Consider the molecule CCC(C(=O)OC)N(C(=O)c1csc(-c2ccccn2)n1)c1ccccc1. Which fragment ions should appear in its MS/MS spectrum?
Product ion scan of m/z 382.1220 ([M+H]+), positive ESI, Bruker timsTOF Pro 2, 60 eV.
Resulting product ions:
**Minor (≤ 5 %)** 117.0453 191.0092
**Moderate (5–30 %)** 105.0451 122.0064 134.0067 163.0134
**Major (> 30 %)** 78.0340 [C5H4N+] 161.0176 [C8H5N2S+] 189.0125 [C9H5N2OS+]
